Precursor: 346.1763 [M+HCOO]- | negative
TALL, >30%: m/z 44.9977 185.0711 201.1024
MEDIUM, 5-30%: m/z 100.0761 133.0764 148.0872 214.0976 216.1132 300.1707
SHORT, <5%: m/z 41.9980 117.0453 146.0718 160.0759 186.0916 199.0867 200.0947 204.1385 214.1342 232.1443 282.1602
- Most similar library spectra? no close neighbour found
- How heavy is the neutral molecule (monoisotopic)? 301.1790
- Which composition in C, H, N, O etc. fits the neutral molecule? C17H23N3O2
- Any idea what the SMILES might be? CCCCC(=O)NN=C(C)c1cccc(NC(=O)C2CC2)c1
- MS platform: Orbitrap ID-X
- CE: NCE 60
